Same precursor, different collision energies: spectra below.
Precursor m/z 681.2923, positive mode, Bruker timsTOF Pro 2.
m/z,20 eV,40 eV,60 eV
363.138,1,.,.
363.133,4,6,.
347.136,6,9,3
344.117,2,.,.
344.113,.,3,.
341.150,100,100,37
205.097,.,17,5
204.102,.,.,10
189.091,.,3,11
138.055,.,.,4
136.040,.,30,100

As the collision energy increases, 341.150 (C19H21N2O4+) gives way to 136.040 (C7H6NO2+) as the dominant ion.
Adduct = [2M+H]+
Formula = C19H20N2O4
Smiles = Cn1cc(C(=O)N2CCCC2c2cccc3c2OCCO3)ccc1=O
